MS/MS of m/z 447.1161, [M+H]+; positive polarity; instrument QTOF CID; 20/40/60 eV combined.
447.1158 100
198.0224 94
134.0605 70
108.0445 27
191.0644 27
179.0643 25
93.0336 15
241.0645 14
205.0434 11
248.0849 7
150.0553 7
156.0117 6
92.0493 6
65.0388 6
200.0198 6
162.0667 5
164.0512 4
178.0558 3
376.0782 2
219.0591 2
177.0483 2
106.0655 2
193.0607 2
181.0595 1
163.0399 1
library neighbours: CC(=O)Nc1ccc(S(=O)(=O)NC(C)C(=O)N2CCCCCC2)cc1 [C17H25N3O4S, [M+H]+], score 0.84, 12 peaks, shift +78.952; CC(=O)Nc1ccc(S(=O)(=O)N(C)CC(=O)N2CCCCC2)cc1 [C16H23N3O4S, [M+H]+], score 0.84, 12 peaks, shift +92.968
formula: C20H22N4O4S2
fragments: 248.0849 C12H14N3OS+; 241.0645 C10H13N2O3S+; 205.0434 C10H9N2OS+; 198.0224 C8H8NO3S+; 191.0644 C10H11N2S+; 179.0643 C9H11N2S+; 156.0117 C6H6NO2S+; 134.0605 C8H8NO+
smiles: CC(=O)Nc1ccc(S(=O)(=O)N(C)CC(=O)Nc2nc3c(C)cc(C)cc3s2)cc1
